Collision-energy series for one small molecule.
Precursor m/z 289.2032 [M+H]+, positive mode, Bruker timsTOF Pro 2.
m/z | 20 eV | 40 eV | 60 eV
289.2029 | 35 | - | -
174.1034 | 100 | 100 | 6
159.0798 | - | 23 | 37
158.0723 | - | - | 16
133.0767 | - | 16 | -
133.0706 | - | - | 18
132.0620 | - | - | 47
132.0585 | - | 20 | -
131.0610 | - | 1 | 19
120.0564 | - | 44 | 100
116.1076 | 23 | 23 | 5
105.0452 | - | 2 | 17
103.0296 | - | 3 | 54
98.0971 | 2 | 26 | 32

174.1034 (C10H12N3+) rules the low-energy spectrum, and 120.0564 (C6H6N3+) rules the high-energy one.
- Fragmentation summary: 174.1034 C10H12N3+, 158.0723 C9H8N3+, 120.0564 C6H6N3+, 116.1076 C6H14NO+, 105.0452 C6H5N2+, 103.0296 C6H3N2+, 98.0971 C6H12N+
- Which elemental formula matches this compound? C16H24N4O
- Structure, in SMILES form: CC1CN(C(C)(C)CNc2ncccc2C#N)CC(C)O1
